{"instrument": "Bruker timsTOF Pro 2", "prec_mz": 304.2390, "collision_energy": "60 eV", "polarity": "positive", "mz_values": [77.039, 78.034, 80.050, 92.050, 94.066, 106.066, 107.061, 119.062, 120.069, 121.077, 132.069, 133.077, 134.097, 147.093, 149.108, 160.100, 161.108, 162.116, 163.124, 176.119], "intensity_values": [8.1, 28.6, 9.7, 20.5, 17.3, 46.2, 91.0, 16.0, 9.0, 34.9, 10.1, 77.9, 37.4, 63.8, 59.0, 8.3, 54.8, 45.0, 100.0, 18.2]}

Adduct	[M+H]+
Neutral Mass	303.2311
Fragments	163.124 C10H15N2+, 149.108 C9H13N2+, 147.093 C9H11N2+, 133.077 C8H9N2+, 107.061 C6H7N2+
Formula	C18H29N3O
Groups	secondary amine, aniline nitrogen, pyridine, pyrrolidine
Smiles	CC(C)C1OCCC1CNCc1ccc(N2CCCC2)nc1
